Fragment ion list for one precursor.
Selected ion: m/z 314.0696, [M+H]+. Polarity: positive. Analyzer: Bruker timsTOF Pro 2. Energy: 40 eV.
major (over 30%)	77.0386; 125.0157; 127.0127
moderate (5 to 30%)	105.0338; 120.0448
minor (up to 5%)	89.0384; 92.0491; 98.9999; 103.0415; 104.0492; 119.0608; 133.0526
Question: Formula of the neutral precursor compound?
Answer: C16H12ClN3O2
Question: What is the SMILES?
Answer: O=C(Cc1ccc(Cl)cc1)Nc1nonc1-c1ccccc1
